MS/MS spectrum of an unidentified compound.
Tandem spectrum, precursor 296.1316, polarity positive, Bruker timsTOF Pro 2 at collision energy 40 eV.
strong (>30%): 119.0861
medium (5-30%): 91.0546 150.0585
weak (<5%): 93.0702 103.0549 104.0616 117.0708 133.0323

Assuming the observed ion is [M+H]+, M is 296.1316 - 1.0073 = 295.1243 Da.
Mass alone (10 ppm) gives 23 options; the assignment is C15H21NO3S, error +0.4 ppm, RDBE 6.
Given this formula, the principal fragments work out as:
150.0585 C5H12NO2S+, loss of C10H10O
133.0323 C5H9O2S+, loss of C10H13NO
119.0861 C9H11+, loss of C6H11NO3S
91.0546 C7H7+, loss of C8H15NO3S; benzyl/tropylium
Bond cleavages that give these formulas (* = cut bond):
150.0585 *NC1CCCS(=O)(=O)C1
133.0323 *C1CCCS(=O)(=O)C1
119.0861 *Cc1cc(C)ccc1C
All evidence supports C15H21NO3S with the connectivity C1CC(NC(=O)Cc2cc(C)ccc2C)CS(=O)(=O)C1.
